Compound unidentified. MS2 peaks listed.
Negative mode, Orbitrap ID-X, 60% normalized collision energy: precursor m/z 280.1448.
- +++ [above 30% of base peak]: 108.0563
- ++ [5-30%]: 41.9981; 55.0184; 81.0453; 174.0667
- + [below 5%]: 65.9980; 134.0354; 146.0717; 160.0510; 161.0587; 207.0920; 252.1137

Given [M-H]-, one obtains M = 280.1448 + 1.0073 = 281.1521 Da.
Entry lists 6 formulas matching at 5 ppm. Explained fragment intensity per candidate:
C7H17F2N9O -1.2 ppm, 96%
C17H19N3O -2.6 ppm, 100%
C10H16FN9 +2.9 ppm, 72%
Since C17H19N3O explains more fragment intensity than any rival, it was chosen (-2.6 ppm, RDBE 10).
Interpreting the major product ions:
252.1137 C15H14N3O-, loss of ethylene (C2H4)
174.0667 C9H8N3O-, loss of C8H10
160.0510 C8H6N3O-, loss of C9H12
134.0354 C6H4N3O-, loss of C11H14
108.0563 C5H6N3-, loss of C12H12O
81.0453 C4H5N2-, loss of C13H13NO
41.9981 CNO-, loss of C16H18N2; cyanate
Structural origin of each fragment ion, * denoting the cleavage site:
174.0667 *c1ncc(NC(=O)C2(*)CCC2)cn1
134.0354 *C(=O)Nc1cnc(C)nc1
108.0563 *Nc1cnc(C)nc1
81.0453 *c1cnc(*)nc1
Assigned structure N(C(=O)C1(Cc2ccccc2)CCC1)c1cnc(C)nc1; molecular formula C17H19N3O.
